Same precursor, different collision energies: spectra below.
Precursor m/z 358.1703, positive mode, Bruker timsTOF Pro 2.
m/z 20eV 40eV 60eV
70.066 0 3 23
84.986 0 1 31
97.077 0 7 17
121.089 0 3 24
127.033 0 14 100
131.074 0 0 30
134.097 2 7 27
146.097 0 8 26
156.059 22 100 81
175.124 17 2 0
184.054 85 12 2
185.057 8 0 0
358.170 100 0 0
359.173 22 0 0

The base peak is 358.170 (C18H24N5OS+) when the collision energy is low and 127.033 (C5H7N2S+) when it is high.
Question: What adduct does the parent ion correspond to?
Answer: [M+H]+
Question: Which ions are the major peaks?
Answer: 184.054 C7H10N3OS+; 175.124 C11H15N2+; 156.059 C6H10N3S+; 146.097 C10H12N+; 134.097 C9H12N+; 131.074 C9H9N+; 127.033 C5H7N2S+; 121.089 C8H11N+
Question: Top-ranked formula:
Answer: C18H23N5OS
Question: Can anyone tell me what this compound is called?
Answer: N-(2-cyanoethyl)-N-(3,5-dimethylphenyl)-2-[(5-propyl-4H-1,2,4-triazol-3-yl)sulfanyl]acetamide
Question: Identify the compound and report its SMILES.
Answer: CCCc1nnc(SCC(=O)N(CCC#N)c2cc(C)cc(C)c2)[nH]1
